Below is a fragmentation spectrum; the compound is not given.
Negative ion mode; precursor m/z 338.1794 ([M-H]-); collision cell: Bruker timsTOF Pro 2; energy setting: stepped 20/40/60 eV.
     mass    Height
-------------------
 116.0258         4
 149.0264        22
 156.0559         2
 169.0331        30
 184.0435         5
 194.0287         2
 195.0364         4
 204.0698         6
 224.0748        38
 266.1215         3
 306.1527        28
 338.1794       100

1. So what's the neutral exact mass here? 339.1871
2. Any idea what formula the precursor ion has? C16H22F2N5O-
3. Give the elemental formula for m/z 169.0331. C6H3F2N4-
4. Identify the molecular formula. C16H23F2N5O
5. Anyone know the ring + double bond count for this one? 7
6. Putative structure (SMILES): CCC1(CC)C(Nc2ccc3nnc(C(F)F)n3n2)C(C)C1OC
